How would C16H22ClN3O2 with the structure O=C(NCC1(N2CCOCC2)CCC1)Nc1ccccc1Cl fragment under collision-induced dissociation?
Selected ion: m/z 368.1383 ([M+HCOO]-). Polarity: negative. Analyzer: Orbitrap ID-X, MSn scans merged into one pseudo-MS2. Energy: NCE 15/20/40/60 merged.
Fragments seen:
44.9977=73, 90.0349=134, 126.0115=1000, 322.1327=207
